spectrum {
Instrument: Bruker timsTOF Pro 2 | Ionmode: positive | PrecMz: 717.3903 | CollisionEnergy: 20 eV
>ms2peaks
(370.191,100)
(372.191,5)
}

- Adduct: [2M+Na]+
- Formula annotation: C19H26FN3O2
- Assigned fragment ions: 370.191 C19H26FN3NaO2+
